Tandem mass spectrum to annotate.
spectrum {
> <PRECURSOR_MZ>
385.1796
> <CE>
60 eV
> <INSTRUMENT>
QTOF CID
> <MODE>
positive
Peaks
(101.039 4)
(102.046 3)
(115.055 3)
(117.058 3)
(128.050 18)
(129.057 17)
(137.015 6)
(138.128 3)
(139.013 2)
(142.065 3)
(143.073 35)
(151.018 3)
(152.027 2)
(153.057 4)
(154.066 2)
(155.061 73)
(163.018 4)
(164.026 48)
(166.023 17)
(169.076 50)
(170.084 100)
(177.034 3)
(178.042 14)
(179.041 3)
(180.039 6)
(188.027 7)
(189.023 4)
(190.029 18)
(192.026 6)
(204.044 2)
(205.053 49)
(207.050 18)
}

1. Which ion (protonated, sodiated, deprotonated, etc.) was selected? [M+H]+
2. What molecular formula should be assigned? C21H25ClN4O
3. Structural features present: urea; benzene ring; pyrrolidine; pyrazole; aryl chloride
4. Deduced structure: Cn1ccc(C(NC(=O)N2CC3C4CCC(C4)C3C2)c2ccc(Cl)cc2)n1
